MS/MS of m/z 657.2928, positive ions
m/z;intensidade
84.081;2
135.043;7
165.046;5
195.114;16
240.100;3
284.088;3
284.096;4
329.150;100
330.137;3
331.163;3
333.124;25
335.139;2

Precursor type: [2M+H]+
Chemical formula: C18H20N2O4
Structure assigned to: 4-[2-(furan-2-yl)cyclopropaneamido]-3-methoxy-N,N-dimethylbenzamide
Any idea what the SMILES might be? COc1cc(C(=O)N(C)C)ccc1NC(=O)C1CC1c1ccco1
Which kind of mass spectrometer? Bruker timsTOF Pro 2
Collision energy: 40 eV
CCS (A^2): 248.7
